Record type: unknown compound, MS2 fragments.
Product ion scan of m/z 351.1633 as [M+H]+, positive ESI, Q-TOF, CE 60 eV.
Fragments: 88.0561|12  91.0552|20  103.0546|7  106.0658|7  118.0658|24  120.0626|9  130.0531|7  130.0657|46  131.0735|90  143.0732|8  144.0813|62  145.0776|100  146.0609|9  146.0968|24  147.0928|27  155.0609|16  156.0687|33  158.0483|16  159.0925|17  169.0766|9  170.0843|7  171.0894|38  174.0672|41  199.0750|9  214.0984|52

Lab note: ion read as [M+H]+, so M = 351.1633 - 1.0073 = 350.1560 Da.
Formula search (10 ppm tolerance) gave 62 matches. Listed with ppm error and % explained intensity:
C10H20F2N10S -0.3 ppm, 98%
C12H18N10O3 -0.9 ppm, 98%
C17H20F2N4O2 +1.7 ppm, 100%
C20H19FN4O +5.0 ppm, 93%
Fragments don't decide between C17H20F2N4O2 and C12H18N10O3 here. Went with C17H20F2N4O2 (+1.7 ppm, RDBE 9).
Peak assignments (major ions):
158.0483 C6H7FN2O2+, loss of C11H14FN2
156.0687 C10H8N2+, loss of C7H13F2N2O2
155.0609 C10H7N2+, loss of C7H14F2N2O2
145.0776 C6H10FN2O+, loss of C11H11FN2O
130.0657 C6H9FNO+, loss of C11H12FN3O
120.0626 C5H8F2N+, loss of C12H13N3O2
118.0658 C5H9FNO+, loss of C12H12FN3O
91.0552 C4H8FO+, loss of C13H13FN4O
88.0561 C4H7FN+, loss of C13H14FN3O2
In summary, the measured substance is Cc1ccc(-n2nc(NC(=O)N3CCOCC(F)(F)C3)cc2C)cc1, of composition C17H20F2N4O2.
